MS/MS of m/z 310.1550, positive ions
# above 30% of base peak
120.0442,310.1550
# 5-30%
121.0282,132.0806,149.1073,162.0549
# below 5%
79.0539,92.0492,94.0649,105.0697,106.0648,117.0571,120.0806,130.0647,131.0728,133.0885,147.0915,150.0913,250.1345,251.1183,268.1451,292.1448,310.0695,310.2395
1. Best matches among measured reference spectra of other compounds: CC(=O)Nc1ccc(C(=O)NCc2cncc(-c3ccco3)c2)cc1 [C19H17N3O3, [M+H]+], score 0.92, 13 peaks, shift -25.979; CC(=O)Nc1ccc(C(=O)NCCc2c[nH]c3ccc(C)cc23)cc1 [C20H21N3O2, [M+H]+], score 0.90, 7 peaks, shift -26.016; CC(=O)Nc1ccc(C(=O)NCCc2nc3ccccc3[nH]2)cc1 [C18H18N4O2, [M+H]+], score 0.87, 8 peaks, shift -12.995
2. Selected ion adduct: [M+H]+
3. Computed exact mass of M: 309.1477
4. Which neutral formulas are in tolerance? C18H19N3O2 (0.0 ppm), C10H20F5N3O2 (+0.5 ppm), C15H23ClF3N (+2.0 ppm), C13H20ClN7 (+2.8 ppm); 14 CHNOPSFCl formulas within 5 ppm
5. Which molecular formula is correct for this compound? C18H19N3O2
6. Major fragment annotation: 292.1448 C18H18N3O+, 162.0549 C9H8NO2+, 149.1073 C9H13N2+, 132.0806 C9H10N+, 120.0442 C7H6NO+
7. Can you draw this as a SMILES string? c1cc(CNC(=O)c2ccc(NC(C)=O)cc2)cnc1C1CC1
8. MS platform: Orbitrap ID-X
9. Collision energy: NCE 20/45/60 merged
